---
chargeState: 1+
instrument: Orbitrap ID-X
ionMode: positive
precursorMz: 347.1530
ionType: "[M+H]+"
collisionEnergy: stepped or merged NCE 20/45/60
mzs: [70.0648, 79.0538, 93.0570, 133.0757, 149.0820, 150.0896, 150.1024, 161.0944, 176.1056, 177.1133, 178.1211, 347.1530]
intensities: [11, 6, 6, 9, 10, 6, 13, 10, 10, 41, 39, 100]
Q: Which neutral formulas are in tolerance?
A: C14H20F2N4O4 (+1.3 ppm), C17H22N4O2S (-1.8 ppm), C12H22F4N4OS (+2.0 ppm), C18H28Cl2O2 (-2.6 ppm); 32 CHNOPSFCl formulas within 5 ppm
Q: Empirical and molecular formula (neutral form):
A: C17H22N4O2S
Q: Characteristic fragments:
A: 70.0648 = pyrrolinium (proline/pyrrolidine immonium)
Q: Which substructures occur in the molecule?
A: sulfonamide, benzene ring, pyrrolidine, pyrimidine
Q: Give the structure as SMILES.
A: CCc1ccc(S(=O)(=O)NCc2nccc(N3CCCC3)n2)cc1
